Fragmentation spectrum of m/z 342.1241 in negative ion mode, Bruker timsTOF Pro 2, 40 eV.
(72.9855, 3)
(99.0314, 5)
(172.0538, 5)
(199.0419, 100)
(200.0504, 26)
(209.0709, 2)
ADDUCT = [M-H]-
NEUTRAL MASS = 343.1314
CANDIDATE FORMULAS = C13H21N5O4S (-0.1 ppm), C11H23FN3O6P (+1.5 ppm), C11H24ClFN5O2P (-7.7 ppm); 57 CHNOPSFCl formulas within 10 ppm
FORMULA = C13H21N5O4S
FRAGMENTS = 200.0504 C7H10N3O2S-, 172.0538 C6H10N3OS-
GROUPS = amide; imide; urea; thioether
SMILES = CC(C)C(Sc1n[nH]c(=O)n1CC1CCCO1)C(=O)NC(N)=O
